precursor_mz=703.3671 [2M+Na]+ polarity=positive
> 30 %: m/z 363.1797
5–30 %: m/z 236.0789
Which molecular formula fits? C19H24N4O2
Give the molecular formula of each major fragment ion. 363.1797 C19H24N4NaO2+; 236.0789 C12H11N3NaO+
Canonical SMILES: C1(n2c(CNC(=O)N3CCC4(CCOC4)C3)nc3ccccc32)CC1
MS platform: Bruker timsTOF Pro 2
Which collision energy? stepped 20/40/60 eV
Collision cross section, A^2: 260.5
